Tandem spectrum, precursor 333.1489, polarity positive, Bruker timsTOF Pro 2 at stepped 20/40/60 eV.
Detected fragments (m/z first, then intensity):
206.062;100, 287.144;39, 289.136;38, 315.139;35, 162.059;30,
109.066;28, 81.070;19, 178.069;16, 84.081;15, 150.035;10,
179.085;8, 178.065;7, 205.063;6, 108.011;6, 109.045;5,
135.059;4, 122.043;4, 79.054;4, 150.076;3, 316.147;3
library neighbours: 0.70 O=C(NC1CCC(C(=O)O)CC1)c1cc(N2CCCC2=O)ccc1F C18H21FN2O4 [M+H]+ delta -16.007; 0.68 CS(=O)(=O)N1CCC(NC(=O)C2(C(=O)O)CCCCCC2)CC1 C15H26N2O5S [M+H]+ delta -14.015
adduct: [M+H]+
neutral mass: 332.1406
candidate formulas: C13H22FN4O3P (+0.8 ppm), C14H24N2O5S (+3.1 ppm), C10H26FN4O3PS (-9.3 ppm), C10H17F5N6O (+9.7 ppm); 58 CHNOPSFCl formulas within 10 ppm
formula: C14H24N2O5S
fragments: 315.139 C14H23N2O4S+; 287.144 C13H23N2O3S+; 162.059 C6H12NO2S+
neutral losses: H2O (water) to 315.139; CH2O2 (formic acid (or H2O + CO)) to 287.144
diagnostic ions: 84.081 = tetrahydropyridinium (piperidine type)
smiles: C1(C(=O)O)(C(=O)NC2CCN(S(C)(=O)=O)CC2)CCCCC1
